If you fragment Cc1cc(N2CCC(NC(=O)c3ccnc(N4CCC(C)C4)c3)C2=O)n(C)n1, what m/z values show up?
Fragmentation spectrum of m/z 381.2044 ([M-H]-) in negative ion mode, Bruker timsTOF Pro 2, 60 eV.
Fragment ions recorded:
79.0304 (2)
110.0733 (8)
120.0568 (3)
161.1082 (100)
203.1199 (4)
230.1312 (23)
Collision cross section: 206.5
